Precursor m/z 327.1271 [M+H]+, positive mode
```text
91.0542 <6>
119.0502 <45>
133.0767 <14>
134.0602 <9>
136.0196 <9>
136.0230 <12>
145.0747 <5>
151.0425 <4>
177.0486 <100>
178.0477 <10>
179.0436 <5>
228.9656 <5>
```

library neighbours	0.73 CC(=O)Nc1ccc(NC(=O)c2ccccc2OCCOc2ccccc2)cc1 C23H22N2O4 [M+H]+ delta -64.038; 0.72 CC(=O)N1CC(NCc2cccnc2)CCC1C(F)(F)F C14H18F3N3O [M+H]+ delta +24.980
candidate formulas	C17H18N4OS (-0.9 ppm), C13H20F2O7 (+6.5 ppm), C12H16ClFN8 (+8.5 ppm); 52 CHNOPSFCl formulas within 10 ppm
formula	C17H18N4OS
groups	amide; secondary amine; benzene ring; thiophene; pyrazole
smiles	c1csc(-c2nn(C)cc2CNCc2cccc(C(N)=O)c2)c1
name	3-[({[1-methyl-3-(thiophen-2-yl)-1H-pyrazol-4-yl]methyl}amino)methyl]benzamide
instrument	Bruker timsTOF Pro 2
collision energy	40 eV
ccs	244.7
